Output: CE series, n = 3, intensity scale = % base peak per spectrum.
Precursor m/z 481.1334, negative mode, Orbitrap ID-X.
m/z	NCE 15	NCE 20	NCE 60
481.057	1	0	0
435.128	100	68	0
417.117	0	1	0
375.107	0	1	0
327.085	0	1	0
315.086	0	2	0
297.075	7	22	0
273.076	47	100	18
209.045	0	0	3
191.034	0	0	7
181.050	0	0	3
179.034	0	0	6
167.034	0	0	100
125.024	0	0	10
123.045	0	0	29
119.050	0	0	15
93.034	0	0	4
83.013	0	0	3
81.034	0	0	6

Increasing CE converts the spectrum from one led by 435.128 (C21H23O10-) to one led by 167.034 (C8H7O4-).
ADDUCT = [M+HCOO]-
FRAGMENTS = 435.128 C21H23O10-; 297.075 C17H13O5-; 273.076 C15H13O5-; 167.034 C8H7O4-; 123.045 C7H7O2-; 119.050 C8H7O-
FORMULA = C21H24O10
CLASS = Phenylpropanoids and polyketides > Flavonoids > Flavonoid glycosides
NP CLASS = Shikimates and Phenylpropanoids; Flavonoids
SMILES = O=C(CCc1ccc(O)cc1)c1c(O)cc(OC2OC(CO)C(O)C(O)C2O)cc1O
NAME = Trilobatin
REPORTED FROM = Lithocarpus polystachyus, Lithocarpus litseifolius, Lithocarpus pachyphyllus, among others
